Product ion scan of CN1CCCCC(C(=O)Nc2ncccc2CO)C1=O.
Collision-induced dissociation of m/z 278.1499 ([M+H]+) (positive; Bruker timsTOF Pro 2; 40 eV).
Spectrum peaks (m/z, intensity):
**major (>30%)** 107.0612 [C6H7N2+]; 154.0875 [C8H12NO2+]
**moderate (5-30%)** 80.0505 [C5H6N+]; 84.0815 [C5H10N+]; 98.0970 [C6H12N+]; 125.0721 [C6H9N2O+]; 126.0926 [C7H12NO+]; 133.0408 [C7H5N2O+]
**minor (<5%)** 95.0498 [C6H7O+]; 97.0657 [C6H9O+]; 108.0811 [C7H10N+]; 136.0770 [C8H10NO+]; 151.0511 [C7H7N2O2+]; 187.0515 [C10H7N2O2+]; 201.1028 [C12H13N2O+]; 242.1288 [C14H16N3O+]
